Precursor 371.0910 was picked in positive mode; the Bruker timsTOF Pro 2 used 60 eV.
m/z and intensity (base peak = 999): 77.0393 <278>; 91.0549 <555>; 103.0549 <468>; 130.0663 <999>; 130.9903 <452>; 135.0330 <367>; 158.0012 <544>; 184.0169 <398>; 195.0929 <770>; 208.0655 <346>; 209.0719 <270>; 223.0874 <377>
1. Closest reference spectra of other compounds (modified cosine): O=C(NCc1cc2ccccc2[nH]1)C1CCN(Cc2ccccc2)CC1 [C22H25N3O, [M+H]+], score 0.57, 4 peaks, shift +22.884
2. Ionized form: [M+H]+
3. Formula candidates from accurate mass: C18H15ClN4O3 (+1.2 ppm), C16H14N6O3S (-2.9 ppm), C18H15ClF4N2 (-6.1 ppm), C11H9F3N10O2 (-6.7 ppm); 162 CHNOPSFCl formulas within 10 ppm
4. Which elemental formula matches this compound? C18H15ClN4O3
5. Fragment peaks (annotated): 184.0169 C8H7ClNO2+, 158.0012 C6H5ClNO2+, 91.0549 C7H7+, 77.0393 C6H5+
6. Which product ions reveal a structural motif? 77.0393 = phenyl
7. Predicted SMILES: Cc1cccc(-n2cc(C(=O)Nc3cc4c(cc3Cl)OCCO4)nn2)c1
